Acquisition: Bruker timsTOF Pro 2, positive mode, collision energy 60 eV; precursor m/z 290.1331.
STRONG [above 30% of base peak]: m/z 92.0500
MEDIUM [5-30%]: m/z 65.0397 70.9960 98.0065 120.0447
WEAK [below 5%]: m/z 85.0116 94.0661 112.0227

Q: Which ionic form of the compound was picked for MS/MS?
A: [M+H]+
Q: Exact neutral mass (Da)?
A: 289.1249
Q: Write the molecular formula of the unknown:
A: C15H19N3OS
Q: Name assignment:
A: N-[(2-tert-butyl-1,3-thiazol-4-yl)methyl]-6-methylpyridine-3-carboxamide
Q: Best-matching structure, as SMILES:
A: Cc1ccc(C(=O)NCc2csc(C(C)(C)C)n2)cn1
